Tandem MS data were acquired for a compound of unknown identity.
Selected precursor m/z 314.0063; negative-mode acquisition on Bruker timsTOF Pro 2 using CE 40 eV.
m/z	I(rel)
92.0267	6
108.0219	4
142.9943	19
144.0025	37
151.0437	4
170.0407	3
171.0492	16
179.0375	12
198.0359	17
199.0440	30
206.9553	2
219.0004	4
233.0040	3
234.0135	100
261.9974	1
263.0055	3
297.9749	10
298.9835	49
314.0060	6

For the [M-H]- case the neutral comes to 314.0063 + 1.0073 = 315.0136 Da.
Of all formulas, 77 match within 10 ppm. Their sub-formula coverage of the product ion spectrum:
C13H11ClFNO3S +1.1 ppm, 100%
C10H9ClF3NO5 +4.6 ppm, 100%
C9H9F3NO6P +5.1 ppm, 100%
The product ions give C13H11ClFNO3S and C10H9ClF3NO5 the same support; formula: C13H11ClFNO3S (+1.1 ppm, RDBE 8).
The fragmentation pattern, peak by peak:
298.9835 C12H7ClFNO3S-, loss of a methyl radical (CH3)
297.9749 C12H6ClFNO3S-, loss of CH4
263.0055 C12H6FNO3S-, loss of CH4Cl
144.0025 C6H4ClFN-, loss of C7H6O3S
Here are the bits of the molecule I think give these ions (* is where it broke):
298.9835 *Oc1cccc(S(=O)(=O)Nc2ccc(F)c(Cl)c2)c1
297.9749 *Oc1cccc(S(=O)(=O)Nc2ccc(F)c(Cl)c2)c1
263.0055 *Oc1cccc(S(=O)(=O)Nc2ccc(F)c(*)c2)c1
144.0025 *Nc1ccc(F)c(Cl)c1
Note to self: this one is COc1cccc(S(=O)(=O)Nc2ccc(F)c(Cl)c2)c1, C13H11ClFNO3S.
